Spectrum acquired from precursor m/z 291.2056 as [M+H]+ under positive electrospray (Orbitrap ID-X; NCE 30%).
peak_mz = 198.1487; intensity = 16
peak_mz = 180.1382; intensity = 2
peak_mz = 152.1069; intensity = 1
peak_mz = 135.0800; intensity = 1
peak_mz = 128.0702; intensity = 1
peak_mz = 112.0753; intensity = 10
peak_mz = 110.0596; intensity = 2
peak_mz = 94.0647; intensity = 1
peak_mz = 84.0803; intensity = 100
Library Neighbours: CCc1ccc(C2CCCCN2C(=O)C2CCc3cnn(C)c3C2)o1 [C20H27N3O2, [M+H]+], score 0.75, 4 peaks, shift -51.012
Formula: C17H26N2O2
Precursor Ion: C17H27N2O2+
Fragments: 198.1487 C11H20NO2+, 112.0753 C6H10NO+, 84.0803 C5H10N+
Groups: amide, alcohol, aniline nitrogen, benzene ring, piperidine
Smiles: CCC(C)C(O)C(=O)N1CCCC(Nc2ccccc2)C1
